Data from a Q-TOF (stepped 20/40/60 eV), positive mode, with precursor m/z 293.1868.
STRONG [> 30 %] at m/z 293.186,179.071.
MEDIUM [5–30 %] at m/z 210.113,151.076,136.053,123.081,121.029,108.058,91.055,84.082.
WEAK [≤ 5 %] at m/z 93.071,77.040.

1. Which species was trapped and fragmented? [M+H]+
2. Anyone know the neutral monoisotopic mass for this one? 292.1787
3. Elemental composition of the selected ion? C16H25N2O3+
4. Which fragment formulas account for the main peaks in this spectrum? 210.113 C11H16NO3+, 179.071 C10H11O3+, 151.076 C9H11O2+, 123.081 C8H11O+, 91.055 C7H7+
5. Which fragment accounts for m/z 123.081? C8H11O+
6. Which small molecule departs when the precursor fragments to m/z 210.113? C5H9N
7. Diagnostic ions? 84.082 = tetrahydropyridinium (piperidine type), 77.040 = phenyl
8. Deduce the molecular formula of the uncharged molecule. C16H24N2O3
9. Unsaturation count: 6
10. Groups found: amide; methoxy; secondary amine; benzene ring; piperidine
11. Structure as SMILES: COc1cc(C(=O)N(C)C2CCNCC2)cc(OC)c1C
